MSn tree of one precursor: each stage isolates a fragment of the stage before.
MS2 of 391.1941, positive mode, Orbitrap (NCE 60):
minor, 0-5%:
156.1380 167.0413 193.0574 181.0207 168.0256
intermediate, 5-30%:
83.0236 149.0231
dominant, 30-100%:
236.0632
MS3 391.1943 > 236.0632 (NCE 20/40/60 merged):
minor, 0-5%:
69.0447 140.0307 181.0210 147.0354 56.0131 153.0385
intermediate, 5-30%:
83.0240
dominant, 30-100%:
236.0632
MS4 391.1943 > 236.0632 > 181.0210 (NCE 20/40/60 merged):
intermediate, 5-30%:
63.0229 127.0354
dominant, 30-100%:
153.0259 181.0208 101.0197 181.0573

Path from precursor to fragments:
C20H25F2N4O2+ -(C9H17NO)-> C11H8F2N3O+
State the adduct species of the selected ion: [M+H]+. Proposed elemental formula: C20H24F2N4O2. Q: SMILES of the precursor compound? Cn1nc(-c2ccc(F)cc2F)cc1NC(=O)N1CCCC2(CCOCC2)C1.
